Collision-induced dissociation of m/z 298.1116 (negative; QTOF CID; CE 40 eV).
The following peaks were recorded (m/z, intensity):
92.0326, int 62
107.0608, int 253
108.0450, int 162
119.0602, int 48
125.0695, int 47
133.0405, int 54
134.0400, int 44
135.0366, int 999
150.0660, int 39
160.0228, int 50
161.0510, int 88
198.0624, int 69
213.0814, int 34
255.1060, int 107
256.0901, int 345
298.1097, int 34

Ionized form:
[M-H]-
Which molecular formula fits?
C15H14FN5O
What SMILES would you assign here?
N#Cc1cc(F)ccc1N1CCC(c2cc(O)nc(N)n2)C1
